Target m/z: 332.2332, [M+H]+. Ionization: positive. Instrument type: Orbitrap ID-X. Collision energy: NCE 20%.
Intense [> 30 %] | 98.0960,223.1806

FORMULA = C19H29N3O2
SMILES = Cc1cnccc1OCC1CCN(C(=O)NC2CCCCC2)CC1
